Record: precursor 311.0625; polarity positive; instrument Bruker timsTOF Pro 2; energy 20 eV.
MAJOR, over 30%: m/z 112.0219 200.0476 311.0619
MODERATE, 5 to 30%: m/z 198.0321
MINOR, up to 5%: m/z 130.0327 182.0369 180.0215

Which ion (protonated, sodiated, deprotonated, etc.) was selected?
[M+H]+
Molecular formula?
C14H15ClN2O2S
Structure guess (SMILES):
Cc1ncsc1CN(C)Cc1c(Cl)cccc1C(=O)O
